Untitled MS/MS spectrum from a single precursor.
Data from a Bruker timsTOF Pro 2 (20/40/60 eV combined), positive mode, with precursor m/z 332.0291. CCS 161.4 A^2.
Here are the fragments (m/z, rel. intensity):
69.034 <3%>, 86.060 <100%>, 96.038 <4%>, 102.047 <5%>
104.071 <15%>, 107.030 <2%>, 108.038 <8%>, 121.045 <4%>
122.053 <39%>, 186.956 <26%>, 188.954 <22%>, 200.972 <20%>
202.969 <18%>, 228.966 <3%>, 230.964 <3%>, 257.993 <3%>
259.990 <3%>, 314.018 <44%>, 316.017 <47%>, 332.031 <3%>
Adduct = [M+H]+
Formula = C13H15BrFNO3
Smiles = CC(CNC(=O)CCc1ccc(Br)cc1F)C(=O)O
Name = 3-[3-(4-bromo-2-fluorophenyl)propanamido]-2-methylpropanoic acid
